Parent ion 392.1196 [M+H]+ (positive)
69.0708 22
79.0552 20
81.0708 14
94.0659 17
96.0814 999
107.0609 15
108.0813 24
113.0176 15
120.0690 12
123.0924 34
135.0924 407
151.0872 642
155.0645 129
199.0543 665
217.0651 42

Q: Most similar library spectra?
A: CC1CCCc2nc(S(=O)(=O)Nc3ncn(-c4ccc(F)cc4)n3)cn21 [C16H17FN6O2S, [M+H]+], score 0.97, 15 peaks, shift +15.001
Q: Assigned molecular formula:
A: C17H18FN5O3S
Q: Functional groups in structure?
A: sulfonamide, benzene ring, imidazole, aryl fluoride
Q: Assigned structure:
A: CC1CCCc2nc(S(=O)(=O)Nc3noc(Cc4ccc(F)cc4)n3)cn21
Q: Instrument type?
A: Bruker timsTOF Pro 2
Q: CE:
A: 40 eV
Q: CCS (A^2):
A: 185.0
